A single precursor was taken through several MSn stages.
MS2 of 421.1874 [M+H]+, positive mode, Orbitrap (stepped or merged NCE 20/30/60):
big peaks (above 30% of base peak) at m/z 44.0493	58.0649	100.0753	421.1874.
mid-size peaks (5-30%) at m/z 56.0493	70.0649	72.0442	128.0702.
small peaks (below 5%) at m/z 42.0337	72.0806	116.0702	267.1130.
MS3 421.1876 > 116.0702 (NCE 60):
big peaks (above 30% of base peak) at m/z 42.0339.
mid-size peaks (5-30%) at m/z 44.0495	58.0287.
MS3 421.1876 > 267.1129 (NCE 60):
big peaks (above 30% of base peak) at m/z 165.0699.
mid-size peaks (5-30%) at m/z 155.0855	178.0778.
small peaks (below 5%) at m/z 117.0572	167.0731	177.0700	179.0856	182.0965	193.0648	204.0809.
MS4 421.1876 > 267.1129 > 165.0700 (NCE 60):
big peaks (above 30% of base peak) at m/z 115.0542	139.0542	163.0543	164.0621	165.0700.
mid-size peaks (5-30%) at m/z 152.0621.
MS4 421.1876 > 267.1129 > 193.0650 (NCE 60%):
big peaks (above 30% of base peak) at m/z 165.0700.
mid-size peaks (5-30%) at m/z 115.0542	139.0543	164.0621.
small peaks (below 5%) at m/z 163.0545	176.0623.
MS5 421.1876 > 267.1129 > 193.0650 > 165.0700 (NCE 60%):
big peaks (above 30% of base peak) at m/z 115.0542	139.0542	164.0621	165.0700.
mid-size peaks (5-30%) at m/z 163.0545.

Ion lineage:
C23H25N4O4+ -(C18H15N3O2)-> C5H10NO2+
C23H25N4O4+ -(C7H10N2O2)-> C16H15N2O2+
What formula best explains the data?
C23H24N4O4
Which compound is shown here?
brensocatib
Annotated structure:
c1(-c2ccc(CC(C#N)NC(=O)C3CNCCCO3)cc2)ccc2oc(=O)n(C)c2c1
